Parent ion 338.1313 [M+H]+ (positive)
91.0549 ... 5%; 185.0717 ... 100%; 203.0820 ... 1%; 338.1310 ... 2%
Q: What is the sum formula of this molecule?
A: C19H16FN3O2
Q: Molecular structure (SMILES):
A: O=C(c1ccn(Cc2ccccc2)n1)N1CCOc2ccc(F)cc21
Q: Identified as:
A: 4-(1-benzyl-1H-pyrazole-3-carbonyl)-6-fluoro-3,4-dihydro-2H-1,4-benzoxazine
Q: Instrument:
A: Bruker timsTOF Pro 2
Q: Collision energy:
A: 20 eV
